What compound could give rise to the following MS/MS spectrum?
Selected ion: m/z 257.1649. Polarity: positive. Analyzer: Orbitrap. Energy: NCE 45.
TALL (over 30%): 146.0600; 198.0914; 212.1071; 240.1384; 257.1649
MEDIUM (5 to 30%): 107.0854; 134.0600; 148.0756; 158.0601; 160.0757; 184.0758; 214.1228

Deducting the [M+H]+ adduct from the precursor gives 257.1649 - 1.0073 = 256.1576 Da.
The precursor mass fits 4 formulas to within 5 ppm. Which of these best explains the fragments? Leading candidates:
C16H20N2O +0.2 ppm, 100%
C8H22ClFN6 -0.9 ppm, 71%
C6H18F2N8O +1.8 ppm, 91%
C13H21FN2O2 -4.2 ppm, 4%
Going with C16H20N2O here - most fragments fit it, +0.2 ppm off, RDBE 8.
Going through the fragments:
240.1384 C16H18NO+, loss of ammonia (H3N)
214.1228 C14H16NO+, loss of C2H5N
212.1071 C14H14NO+, loss of C2H7N
198.0914 C13H12NO+, loss of C3H9N
184.0758 C12H10NO+, loss of C4H11N
160.0757 C10H10NO+, loss of C6H11N
158.0601 C10H8NO+, loss of C6H13N
148.0756 C9H10NO+, loss of C7H11N
146.0600 C9H8NO+, loss of C7H13N
Predicted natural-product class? Alkaloids > Pseudoalkaloids > Terpenoid alkaloids
Which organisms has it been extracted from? Lycopodiastrum casuarinoides, Huperzia serrata, Huperzia tibetica and 13 more
Compound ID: huperzine b; molecular formula C16H20N2O; SMILES c12[nH]c(=O)ccc1C13CC(C)=CC(C2)C1CCCN3
